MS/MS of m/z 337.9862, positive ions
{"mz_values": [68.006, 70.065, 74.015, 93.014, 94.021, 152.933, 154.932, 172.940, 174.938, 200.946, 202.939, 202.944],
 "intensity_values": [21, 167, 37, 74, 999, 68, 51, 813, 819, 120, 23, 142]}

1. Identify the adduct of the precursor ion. [M+H]+
2. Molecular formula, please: C11H13BrFNO3S
3. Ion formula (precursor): C11H14BrFNO3S+
4. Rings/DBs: 5
5. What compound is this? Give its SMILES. O=S(=O)(c1ccc(F)c(Br)c1)N1CCCC1CO
6. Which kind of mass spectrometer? Bruker timsTOF Pro 2
7. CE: 60 eV
8. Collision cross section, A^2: 159.8
